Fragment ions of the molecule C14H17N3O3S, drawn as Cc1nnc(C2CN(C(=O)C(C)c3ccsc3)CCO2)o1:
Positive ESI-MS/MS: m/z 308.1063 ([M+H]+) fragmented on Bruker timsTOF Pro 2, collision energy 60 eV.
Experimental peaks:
+++ (> 30 %): m/z 111.0272 [C6H7S+]
++ (5–30 %): m/z 77.0394	86.0608 [C4H8NO+]
+ (≤ 5 %): m/z 78.0473	85.0117 [C4H5S+]	85.0406 [C3H5N2O+]	141.0673 [C6H9N2O2+]
